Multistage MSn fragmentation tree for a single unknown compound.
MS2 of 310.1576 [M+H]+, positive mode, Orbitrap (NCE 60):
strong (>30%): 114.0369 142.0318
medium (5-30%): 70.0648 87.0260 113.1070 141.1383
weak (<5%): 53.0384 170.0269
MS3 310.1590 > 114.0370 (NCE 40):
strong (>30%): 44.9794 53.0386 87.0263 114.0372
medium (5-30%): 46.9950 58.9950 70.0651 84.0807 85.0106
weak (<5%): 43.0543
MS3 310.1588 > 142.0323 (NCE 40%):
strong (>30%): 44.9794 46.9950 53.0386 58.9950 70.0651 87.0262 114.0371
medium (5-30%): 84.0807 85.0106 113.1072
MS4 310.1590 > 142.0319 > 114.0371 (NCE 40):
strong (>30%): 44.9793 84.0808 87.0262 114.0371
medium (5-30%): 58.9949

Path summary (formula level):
C15H24N3O2S+ -(C10H16N2O2)-> C5H8NS+
C15H24N3O2S+ -(C9H16N2O)-> C6H8NOS+ -(CO)-> C5H8NS+
Question: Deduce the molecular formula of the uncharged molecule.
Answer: C15H23N3O2S
Question: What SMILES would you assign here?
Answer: Cc1sc(=O)n(CC(=O)N2CCC(N3CCCC3)C2)c1C
